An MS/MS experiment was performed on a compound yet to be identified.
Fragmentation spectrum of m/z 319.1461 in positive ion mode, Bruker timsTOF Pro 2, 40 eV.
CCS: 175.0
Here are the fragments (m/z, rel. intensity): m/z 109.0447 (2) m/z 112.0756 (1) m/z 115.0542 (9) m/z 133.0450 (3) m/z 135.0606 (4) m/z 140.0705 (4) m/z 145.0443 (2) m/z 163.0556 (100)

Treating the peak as [M+H]+ leaves a neutral of 319.1461 - 1.0073 = 318.1388 Da.
Taking C17H19FN2O3 from the 47 candidates at 10 ppm (+2.7 ppm error, RDBE 9).
Formulas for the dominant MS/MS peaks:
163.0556 C10H8FO+, loss of C7H12N2O2
140.0705 C7H10NO2+, loss of C10H10FNO
135.0606 C9H8F+, loss of C8H12N2O3
133.0450 C9H6F+, loss of C8H14N2O3
115.0542 C9H7+, loss of C8H13FN2O3
In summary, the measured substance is Cc1c(CNC(=O)C2CCN(C)C(=O)C2)oc2ccc(F)cc12, of composition C17H19FN2O3.
